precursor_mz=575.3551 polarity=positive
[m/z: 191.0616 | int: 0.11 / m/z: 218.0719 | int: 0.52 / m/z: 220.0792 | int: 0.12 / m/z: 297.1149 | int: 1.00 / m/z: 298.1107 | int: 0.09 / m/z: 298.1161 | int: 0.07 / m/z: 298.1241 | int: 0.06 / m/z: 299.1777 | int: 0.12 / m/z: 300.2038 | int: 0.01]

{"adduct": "[2M+Na]+", "formula": "C16H24N2O2", "smiles": "CC(C)Oc1ccccc1CC(=O)N1CCNCC1C", "instrument": "Bruker timsTOF Pro 2", "collision_energy": "60 eV"}
